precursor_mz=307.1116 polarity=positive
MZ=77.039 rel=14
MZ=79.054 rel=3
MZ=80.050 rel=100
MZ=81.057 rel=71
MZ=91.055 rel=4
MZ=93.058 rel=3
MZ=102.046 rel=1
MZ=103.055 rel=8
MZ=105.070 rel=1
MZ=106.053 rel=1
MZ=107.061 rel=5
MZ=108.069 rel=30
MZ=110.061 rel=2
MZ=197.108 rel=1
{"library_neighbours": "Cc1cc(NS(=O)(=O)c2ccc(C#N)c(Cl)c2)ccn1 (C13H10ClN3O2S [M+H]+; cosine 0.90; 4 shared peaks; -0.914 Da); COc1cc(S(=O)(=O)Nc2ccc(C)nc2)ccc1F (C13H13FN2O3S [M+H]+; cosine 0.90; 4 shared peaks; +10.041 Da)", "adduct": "[M+H]+", "formula": "C15H18N2O3S", "fragments": "108.069 C6H8N2+; 80.050 C5H6N+; 77.039 C6H5+", "diagnostic_ions": "91.055 = benzyl/tropylium, 77.039 = phenyl", "smiles": "COCCc1ccc(S(=O)(=O)Nc2ccnc(C)c2)cc1", "name": "4-(2-methoxyethyl)-N-(2-methylpyridin-4-yl)benzene-1-sulfonamide", "instrument": "Bruker timsTOF Pro 2", "collision_energy": "60 eV", "ccs": "177.0"}
